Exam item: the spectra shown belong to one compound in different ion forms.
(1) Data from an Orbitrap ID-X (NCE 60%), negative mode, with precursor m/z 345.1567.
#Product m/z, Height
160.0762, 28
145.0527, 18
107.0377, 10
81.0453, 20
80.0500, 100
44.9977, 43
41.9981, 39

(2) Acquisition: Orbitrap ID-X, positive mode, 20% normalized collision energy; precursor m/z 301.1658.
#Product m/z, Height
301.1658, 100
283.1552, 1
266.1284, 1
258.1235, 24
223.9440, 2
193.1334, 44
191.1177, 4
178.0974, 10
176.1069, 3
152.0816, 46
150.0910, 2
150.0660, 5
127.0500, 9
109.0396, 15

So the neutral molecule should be 300.1585 from 345.1567 as [M+HCOO]-; 300.1585 from 301.1658 as [M+H]+.
1. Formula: C16H20N4O2
2. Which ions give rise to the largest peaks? from the [M+H]+ precursor, 258.1235 C14H16N3O2+, 193.1334 C11H17N2O+, 178.0974 C9H12N3O+, 152.0816 C7H10N3O+, 109.0396 C5H5N2O+
3. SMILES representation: COc1cccc(N2CCN(C(=O)c3[nH]ncc3C)CC2)c1
